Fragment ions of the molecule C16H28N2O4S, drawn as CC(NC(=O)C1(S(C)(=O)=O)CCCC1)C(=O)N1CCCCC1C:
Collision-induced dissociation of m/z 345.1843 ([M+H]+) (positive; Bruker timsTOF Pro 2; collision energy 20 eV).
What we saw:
100.113 999 / 218.085 471 / 220.082 34 / 246.080 130 / 345.184 240
